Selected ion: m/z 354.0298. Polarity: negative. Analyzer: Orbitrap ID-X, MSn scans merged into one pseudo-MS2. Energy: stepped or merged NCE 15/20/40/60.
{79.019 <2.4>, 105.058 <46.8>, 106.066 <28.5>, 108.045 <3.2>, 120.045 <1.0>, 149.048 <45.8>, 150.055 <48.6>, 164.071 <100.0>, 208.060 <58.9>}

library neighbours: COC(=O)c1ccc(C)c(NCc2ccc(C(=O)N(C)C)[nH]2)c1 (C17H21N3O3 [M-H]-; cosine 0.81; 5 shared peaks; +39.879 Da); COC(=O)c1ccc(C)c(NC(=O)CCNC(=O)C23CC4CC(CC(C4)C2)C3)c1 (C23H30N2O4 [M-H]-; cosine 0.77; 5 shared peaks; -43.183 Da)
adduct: [M-H]-
candidate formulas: C8H19Cl2N3O6S (-0.2 ppm), C14H17Cl2F2NOS (-1.5 ppm), C16H15Cl2NO4 (-2.1 ppm); 64 CHNOPSFCl formulas within 5 ppm
formula: C16H15Cl2NO4
fragments: 208.060 C10H10NO4-, 164.071 C9H10NO2-, 150.055 C8H8NO2-, 149.048 C8H7NO2-, 105.058 C7H7N-
smiles: COC(=O)C1=C(C)NC(C)=C(C(=O)O)C1c1cccc(Cl)c1Cl
